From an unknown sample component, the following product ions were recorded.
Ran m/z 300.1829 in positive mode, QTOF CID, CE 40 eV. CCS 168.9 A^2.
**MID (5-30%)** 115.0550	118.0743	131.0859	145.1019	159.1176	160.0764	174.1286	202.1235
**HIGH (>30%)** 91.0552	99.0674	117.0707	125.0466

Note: [M+H]+ assumed; M = 300.1829 - 1.0073 = 299.1756 Da.
Tolerance 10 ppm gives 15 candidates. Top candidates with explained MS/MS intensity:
C13H22FN5O2 -0.4 ppm, 94%
C16H21N5O +3.4 ppm, 98%
C13H25N5OS -7.9 ppm, 92%
best_formula=C16H21N5O ppm_error=+3.4 rdbe=9
Explaining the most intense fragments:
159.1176 C12H15+, loss of C4H7N5O
125.0466 C4H5N4O+, loss of C12H17N
117.0707 C9H9+, loss of C7H13N5O
99.0674 C3H7N4+, loss of C13H15NO
91.0552 C7H7+, loss of C9H15N5O; benzyl/tropylium
The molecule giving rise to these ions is N(C(=O)N1CC(C)(C)CC1c1ccccc1)c1ncnn1C (C16H21N5O).
